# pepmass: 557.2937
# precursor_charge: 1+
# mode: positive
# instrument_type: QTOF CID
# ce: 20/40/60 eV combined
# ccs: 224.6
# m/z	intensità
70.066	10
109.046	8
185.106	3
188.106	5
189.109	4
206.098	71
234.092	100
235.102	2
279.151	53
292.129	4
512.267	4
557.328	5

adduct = [2M+H]+
formula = C15H19FN2O2
smiles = CN(C)C(=O)C1CCCN1C(=O)Cc1ccccc1F
name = 1-[2-(2-fluorophenyl)acetyl]-N,N-dimethylpyrrolidine-2-carboxamide
